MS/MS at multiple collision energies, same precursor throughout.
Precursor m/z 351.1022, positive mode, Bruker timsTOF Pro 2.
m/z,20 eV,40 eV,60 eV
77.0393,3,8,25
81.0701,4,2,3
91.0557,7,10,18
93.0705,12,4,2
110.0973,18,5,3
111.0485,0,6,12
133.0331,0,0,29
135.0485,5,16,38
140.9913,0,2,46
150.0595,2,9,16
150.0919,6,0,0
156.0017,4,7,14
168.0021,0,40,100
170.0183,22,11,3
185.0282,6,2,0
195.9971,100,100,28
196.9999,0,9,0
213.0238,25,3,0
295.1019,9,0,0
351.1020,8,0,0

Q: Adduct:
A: [M+H]+
Q: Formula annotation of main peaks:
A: 110.0973 C7H12N+
Q: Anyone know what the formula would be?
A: C16H16ClFN4O2
Q: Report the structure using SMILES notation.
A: O=C(NC1CC(O)C12CCC2)c1cn(-c2cccc(Cl)c2F)nn1
